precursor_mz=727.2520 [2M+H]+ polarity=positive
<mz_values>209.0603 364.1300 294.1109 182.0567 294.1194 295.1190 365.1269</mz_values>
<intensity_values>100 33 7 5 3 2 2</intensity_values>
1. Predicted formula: C20H17N3O4
2. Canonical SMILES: C1(c2ncon2)COCCN1C(=O)c1oc2c(ccc3ccccc32)c1C
3. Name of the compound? 4-{3-methylnaphtho[1,2-b]furan-2-carbonyl}-3-(1,2,4-oxadiazol-3-yl)morpholine
4. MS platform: Bruker timsTOF Pro 2
5. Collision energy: 40 eV
6. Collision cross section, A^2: 248.9
